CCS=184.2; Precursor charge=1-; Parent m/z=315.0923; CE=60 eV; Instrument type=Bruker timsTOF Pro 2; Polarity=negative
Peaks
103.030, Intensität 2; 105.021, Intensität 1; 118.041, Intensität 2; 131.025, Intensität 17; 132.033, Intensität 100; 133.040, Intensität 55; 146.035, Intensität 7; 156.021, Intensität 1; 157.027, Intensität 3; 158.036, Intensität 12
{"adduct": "[M-H]-", "formula": "C15H16N4O2S", "smiles": "CCOc1nc2cc(C(=O)NCc3cnc(C)s3)ccc2[nH]1", "name": "2-ethoxy-N-[(2-methyl-1,3-thiazol-5-yl)methyl]-1H-1,3-benzodiazole-5-carboxamide"}
